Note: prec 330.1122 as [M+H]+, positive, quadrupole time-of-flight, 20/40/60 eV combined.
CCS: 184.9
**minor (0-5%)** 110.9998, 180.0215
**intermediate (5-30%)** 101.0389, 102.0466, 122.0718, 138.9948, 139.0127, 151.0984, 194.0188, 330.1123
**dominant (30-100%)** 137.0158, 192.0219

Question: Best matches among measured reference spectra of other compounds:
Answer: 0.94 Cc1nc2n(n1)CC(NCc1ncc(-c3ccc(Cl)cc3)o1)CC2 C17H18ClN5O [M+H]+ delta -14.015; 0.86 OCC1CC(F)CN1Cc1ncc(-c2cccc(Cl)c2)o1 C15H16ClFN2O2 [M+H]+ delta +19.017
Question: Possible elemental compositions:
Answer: C12H17FN5O3P (-1.2 ppm), C16H16ClN5O (+1.8 ppm), C9H18F2N5O4P (-4.6 ppm), C11H22ClFN3O3P (-6.7 ppm), C13H20ClN5OS (-8.5 ppm); 61 CHNOPSFCl formulas within 10 ppm
Question: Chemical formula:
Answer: C16H16ClN5O
Question: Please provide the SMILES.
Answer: Clc1ccc(-c2cnc(CNC3CCc4ncnn4C3)o2)cc1
